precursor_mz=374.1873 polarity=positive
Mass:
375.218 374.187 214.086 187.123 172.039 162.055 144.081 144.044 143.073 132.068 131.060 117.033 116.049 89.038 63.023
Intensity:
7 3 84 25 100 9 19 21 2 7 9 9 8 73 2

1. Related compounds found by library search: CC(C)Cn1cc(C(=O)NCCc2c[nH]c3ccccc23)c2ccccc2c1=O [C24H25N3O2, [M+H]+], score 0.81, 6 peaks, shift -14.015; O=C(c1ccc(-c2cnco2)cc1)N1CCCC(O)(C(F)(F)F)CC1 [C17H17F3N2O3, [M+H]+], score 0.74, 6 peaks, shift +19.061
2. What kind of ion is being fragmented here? [M+H]+
3. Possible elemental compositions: C21H28NO3P (-1.8 ppm), C23H23N3O2 (+2.7 ppm), C17H25F2N3O4 (-3.5 ppm); 36 CHNOPSFCl formulas within 5 ppm
4. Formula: C23H23N3O2
5. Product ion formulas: 214.086 C13H12NO2+, 187.123 C12H15N2+, 172.039 C10H6NO2+, 144.081 C10H10N+, 144.044 C9H6NO+
6. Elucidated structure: CC(C)n1cc(C(=O)NCCc2c[nH]c3ccccc23)c2ccccc2c1=O
7. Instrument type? Orbitrap ID-X, MSn scans merged into one pseudo-MS2
8. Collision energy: stepped or merged NCE 20/30/40/60
